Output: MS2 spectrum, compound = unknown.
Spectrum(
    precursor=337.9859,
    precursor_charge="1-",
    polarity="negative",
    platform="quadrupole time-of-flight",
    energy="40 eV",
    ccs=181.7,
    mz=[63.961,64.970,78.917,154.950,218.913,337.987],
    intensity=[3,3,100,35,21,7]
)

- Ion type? [M-H]-
- Fragment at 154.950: C6H4Br-
- Deduce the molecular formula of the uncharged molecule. C14H14BrNO2S
- Substructure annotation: sulfonamide, benzene ring, aryl bromide
- What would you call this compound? 4-bromo-N-[(4-methylphenyl)methyl]benzene-1-sulfonamide
- Tentative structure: c1cc(S(=O)(=O)NCc2ccc(C)cc2)ccc1Br
